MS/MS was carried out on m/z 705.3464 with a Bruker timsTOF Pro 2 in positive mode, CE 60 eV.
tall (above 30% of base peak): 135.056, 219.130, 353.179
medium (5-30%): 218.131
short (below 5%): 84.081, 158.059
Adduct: [2M+H]+
Neutral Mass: 352.1699
Formula: C20H21FN4O
Fragments: 135.056 C7H7N2O+, 84.081 C5H10N+
Smiles: O=C(c1n[nH]c2c1CCC2)N1CCC(c2c[nH]c3ccc(F)cc23)CC1
